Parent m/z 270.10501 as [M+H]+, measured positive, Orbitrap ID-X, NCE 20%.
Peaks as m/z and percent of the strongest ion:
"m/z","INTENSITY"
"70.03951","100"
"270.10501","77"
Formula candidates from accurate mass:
C12H13F2N3O2 (+0.6 ppm), C13H17FNO2P (-1.3 ppm), C17H16ClN (+2.3 ppm), C15H15N3S (-3.5 ppm), C7H14ClF2N7 (+3.7 ppm); 10 CHNOPSFCl formulas within 5 ppm
Provide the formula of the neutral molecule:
C12H13F2N3O2
What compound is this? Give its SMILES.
CC(O)C(O)(Cn1cncn1)c1ccc(F)cc1F
